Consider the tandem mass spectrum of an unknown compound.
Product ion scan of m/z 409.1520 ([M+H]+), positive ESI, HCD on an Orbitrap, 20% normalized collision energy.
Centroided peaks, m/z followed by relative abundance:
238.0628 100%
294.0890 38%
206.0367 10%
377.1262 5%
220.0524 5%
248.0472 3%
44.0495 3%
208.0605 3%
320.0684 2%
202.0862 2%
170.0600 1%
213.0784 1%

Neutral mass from [M+H]+: 409.1520 - 1.0073 = 408.1447 Da.
Accurate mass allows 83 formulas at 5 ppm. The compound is C20H25ClN2O5 (-1.2 ppm, 9 rings plus double bonds).
Taking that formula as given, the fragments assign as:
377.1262 C19H22ClN2O4+, loss of methanol (CH4O)
294.0890 C15H17ClNO3+, loss of C5H9NO2
238.0628 C12H13ClNO2+, loss of C8H13NO3
220.0524 C12H11ClNO+, loss of C8H15NO4
206.0367 C11H9ClNO+, loss of C9H17NO4
Based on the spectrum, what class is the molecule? Pyridines and derivatives / Hydropyridines
The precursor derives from Levamlodipine (C20H25ClN2O5), SMILES CCOC(=O)C1=C(COCCN)NC(C)=C(C(=O)OC)C1c1ccccc1Cl.
